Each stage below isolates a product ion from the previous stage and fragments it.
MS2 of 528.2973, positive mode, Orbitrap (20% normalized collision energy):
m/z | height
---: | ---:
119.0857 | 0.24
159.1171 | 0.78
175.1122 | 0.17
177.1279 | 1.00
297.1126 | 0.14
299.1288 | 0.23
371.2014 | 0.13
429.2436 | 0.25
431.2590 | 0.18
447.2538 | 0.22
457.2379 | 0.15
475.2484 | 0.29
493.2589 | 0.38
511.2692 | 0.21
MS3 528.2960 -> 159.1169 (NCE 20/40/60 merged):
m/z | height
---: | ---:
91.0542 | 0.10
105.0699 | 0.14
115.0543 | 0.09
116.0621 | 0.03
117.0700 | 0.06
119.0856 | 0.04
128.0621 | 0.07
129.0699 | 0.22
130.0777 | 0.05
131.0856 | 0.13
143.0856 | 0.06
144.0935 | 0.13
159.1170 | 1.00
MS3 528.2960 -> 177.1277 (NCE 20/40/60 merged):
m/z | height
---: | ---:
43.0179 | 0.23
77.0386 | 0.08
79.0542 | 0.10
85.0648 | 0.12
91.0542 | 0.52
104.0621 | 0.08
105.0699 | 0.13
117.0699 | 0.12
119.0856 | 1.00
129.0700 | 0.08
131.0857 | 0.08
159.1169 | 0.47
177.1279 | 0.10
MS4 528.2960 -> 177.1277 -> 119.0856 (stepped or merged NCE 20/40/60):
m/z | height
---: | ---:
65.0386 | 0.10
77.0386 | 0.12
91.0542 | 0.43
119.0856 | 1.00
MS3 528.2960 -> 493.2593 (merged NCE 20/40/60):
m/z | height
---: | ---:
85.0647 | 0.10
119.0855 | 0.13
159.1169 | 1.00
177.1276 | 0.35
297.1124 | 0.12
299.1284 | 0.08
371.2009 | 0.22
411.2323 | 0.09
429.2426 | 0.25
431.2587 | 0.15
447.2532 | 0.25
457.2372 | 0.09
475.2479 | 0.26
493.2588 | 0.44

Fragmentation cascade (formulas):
C30H42NO7+ -(C18H27NO7)-> C12H15+
C30H42NO7+ -(C18H25NO6)-> C12H17O+ -(C3H6O)-> C9H11+
C30H42NO7+ -(H5NO)-> C30H37O6+
- How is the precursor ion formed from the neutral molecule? [M+NH4]+
- Which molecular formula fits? C30H38O7
- What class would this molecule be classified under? Prenol lipids
- Connectivity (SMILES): C=C1C(=O)OC2CC(C)C3(O)C=C(C(C)=O)C4(CC3CC12)C(=O)OC1CC(C)C(CCC(C)=O)=CCC14
- Reported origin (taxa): Xanthium strumarium, Xanthium pungens
